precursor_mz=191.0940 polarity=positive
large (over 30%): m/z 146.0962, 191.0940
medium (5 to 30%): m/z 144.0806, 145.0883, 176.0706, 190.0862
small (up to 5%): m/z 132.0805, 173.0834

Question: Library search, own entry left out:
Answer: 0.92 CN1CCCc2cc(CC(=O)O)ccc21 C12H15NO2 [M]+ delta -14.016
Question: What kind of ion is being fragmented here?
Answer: [M]+
Question: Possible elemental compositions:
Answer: C11H13NO2 (-0.4 ppm), C6H14ClN5 (+4.1 ppm)
Question: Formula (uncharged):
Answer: C11H13NO2
Question: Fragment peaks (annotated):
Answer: 190.0862 C11H12NO2+, 176.0706 C10H10NO2+, 146.0962 C10H12N+
Question: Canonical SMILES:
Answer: CN1CC(C(=O)O)Cc2ccccc21
Question: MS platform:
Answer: Orbitrap ID-X
Question: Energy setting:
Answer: NCE 20%
